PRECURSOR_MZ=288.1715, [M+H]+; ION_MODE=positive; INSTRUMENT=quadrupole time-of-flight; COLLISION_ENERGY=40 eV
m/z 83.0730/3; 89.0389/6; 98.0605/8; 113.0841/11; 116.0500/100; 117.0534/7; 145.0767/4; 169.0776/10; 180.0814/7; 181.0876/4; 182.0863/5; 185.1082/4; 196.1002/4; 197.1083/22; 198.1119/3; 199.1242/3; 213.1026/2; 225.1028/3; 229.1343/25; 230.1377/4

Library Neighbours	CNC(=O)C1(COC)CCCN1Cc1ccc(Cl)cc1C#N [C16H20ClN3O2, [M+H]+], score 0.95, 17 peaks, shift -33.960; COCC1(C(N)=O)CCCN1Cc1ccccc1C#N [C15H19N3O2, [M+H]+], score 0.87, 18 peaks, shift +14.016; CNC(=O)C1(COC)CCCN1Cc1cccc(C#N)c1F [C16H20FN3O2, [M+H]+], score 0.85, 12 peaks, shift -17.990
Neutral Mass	287.1634
Candidate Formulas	C8H23ClFN7O (+1.9 ppm), C16H21N3O2 (+2.9 ppm), C15H26ClNO2 (-3.4 ppm), C10H23F2N3O4 (-5.0 ppm); 15 CHNOPSFCl formulas within 10 ppm
Formula	C16H21N3O2
Fragments	229.1343 C14H17N2O+; 197.1083 C13H13N2+; 169.0776 C11H9N2+; 116.0500 C8H6N+; 113.0841 C6H11NO+
Smiles	CNC(=O)C1(COC)CCCN1Cc1ccccc1C#N
